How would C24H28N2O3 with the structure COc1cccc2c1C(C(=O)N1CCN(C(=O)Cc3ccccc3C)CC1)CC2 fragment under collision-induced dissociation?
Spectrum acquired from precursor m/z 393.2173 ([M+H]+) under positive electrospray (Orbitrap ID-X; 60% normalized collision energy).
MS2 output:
- +++ (above 30% of base peak): 147.0802 [C10H11O+] 87.0914 [C4H11N2+] 91.0540 [C7H7+]
- ++ (5-30%): 105.0696 [C8H9+] 119.0853 [C9H11+]
- + (below 5%): 117.0697 [C9H9+] 107.0489 [C7H7O+] 132.0568 [C9H8O+]
